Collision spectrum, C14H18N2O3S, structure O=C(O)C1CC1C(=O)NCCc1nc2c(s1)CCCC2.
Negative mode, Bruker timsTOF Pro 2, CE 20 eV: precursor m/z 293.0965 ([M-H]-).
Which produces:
84.046:399[C4H6NO-] 110.024:98[C5H4NO2-] 128.035:677[C5H6NO3-] 152.054:543[C8H10NS-] 293.097:999[C14H17N2O3S-]
